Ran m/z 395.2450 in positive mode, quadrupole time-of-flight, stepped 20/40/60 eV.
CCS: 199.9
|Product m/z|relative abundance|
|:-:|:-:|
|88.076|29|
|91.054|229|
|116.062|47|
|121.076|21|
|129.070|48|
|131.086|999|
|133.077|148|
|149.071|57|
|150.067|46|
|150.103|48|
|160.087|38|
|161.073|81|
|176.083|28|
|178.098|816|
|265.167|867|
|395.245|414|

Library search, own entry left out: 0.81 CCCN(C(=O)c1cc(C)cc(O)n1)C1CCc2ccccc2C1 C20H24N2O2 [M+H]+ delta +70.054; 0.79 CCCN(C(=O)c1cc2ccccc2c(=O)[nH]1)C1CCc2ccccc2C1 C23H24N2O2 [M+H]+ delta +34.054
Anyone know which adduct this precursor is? [M+H]+
Which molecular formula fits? C23H30N4O2
Major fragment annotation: 265.167 C13H21N4O2+, 178.098 C9H12N3O+, 131.086 C10H11+
What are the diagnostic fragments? 91.054 = benzyl/tropylium
Write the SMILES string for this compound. N1(C(=O)c2c[nH]nc2C2CCCN(C3CCCc4ccccc43)C2)CCOCC1
Compound: 4-{3-[1-(1,2,3,4-tetrahydronaphthalen-1-yl)piperidin-3-yl]-1H-pyrazole-4-carbonyl}morpholine
